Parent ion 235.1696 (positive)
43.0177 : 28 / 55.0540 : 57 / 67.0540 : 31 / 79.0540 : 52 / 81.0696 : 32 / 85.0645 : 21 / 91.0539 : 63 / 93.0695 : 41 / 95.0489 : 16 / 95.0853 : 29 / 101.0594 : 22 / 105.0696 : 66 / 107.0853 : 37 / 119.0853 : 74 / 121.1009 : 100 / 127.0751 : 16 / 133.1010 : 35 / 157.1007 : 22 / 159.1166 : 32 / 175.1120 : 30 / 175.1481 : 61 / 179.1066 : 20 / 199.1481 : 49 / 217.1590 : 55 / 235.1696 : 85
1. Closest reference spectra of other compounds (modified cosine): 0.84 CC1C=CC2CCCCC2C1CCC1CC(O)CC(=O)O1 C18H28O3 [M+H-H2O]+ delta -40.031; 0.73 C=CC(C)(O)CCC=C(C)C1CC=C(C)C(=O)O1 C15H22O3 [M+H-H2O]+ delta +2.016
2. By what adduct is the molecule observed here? [M+H-H2O]+
3. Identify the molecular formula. C15H24O3
4. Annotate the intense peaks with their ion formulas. 121.1009 C9H13+; 119.0853 C9H11+; 105.0696 C8H9+
5. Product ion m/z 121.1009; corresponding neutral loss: C6H10O2
6. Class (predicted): Fatty acids and conjugates
7. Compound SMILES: C=C(C=CC(CCC(=O)O)C(C)C)CCC(C)=O
8. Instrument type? Orbitrap ID-X
9. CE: merged NCE 20/30/60
